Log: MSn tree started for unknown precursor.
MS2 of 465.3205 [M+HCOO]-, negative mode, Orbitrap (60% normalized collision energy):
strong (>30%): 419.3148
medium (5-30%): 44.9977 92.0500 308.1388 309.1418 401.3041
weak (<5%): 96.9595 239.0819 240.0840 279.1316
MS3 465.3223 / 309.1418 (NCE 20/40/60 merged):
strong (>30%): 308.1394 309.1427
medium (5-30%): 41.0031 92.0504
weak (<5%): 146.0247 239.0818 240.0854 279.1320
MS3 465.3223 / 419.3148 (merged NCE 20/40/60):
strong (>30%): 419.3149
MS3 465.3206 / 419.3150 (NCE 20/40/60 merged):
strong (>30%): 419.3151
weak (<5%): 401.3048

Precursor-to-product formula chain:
C27H45O6-, minus CH2O2 gives C26H43O4-
C27H45O6-, minus CH2O2 gives C26H43O4-
{"formula": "C26H44O4", "name": "Obeticholic acid", "smiles": "CCC1C(O)C2C3CCC(C(C)CCC(=O)O)C3(C)CCC2C2(C)CCC(O)CC12"}
